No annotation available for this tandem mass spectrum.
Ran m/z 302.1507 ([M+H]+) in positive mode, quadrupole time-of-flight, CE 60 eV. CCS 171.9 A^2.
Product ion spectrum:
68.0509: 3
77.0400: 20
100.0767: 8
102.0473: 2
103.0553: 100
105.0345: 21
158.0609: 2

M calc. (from [M+H]+): 302.1507 - 1.0073 = 301.1434 Da
Formula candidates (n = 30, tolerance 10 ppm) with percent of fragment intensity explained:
C9H19N9OS +0.3 ppm, 100%
C13H20FN3O4 -1.2 ppm, 100%
C16H19N3O3 +2.6 ppm, 100%
Fragment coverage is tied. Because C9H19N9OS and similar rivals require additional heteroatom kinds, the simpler C16H19N3O3 is chosen (+2.6 ppm; RDBE 9).
Formulas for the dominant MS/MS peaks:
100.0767 C5H10NO+, loss of C11H10N2O2
77.0400 C6H5+, loss of C10H15N3O3; phenyl
The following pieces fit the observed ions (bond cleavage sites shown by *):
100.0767 *C1CC(OC)CN1*
77.0400 *c1ccccc1
The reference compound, COC1CC(C(N)=O)N(Cc2ncc(-c3ccccc3)o2)C1, has the formula C16H19N3O3.
